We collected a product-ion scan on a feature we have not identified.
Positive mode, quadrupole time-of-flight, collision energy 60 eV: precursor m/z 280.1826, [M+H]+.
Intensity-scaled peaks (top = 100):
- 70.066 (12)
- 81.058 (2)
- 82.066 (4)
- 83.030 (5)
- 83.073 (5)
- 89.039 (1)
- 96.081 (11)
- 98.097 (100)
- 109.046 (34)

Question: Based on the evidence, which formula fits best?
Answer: C15H22FN3O
Question: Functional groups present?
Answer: tertiary amine, urea, benzene ring, piperidine, aryl fluoride
Question: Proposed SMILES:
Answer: CN1CCC(N(C)C(=O)NCc2ccccc2F)CC1
